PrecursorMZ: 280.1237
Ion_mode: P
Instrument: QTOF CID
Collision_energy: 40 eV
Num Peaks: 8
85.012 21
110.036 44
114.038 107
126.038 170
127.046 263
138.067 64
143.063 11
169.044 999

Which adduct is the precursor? [M+H]+
Formula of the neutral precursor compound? C12H17N5OS
Propose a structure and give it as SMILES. CCn1cc(NC(=O)NCc2sc(C)nc2C)cn1
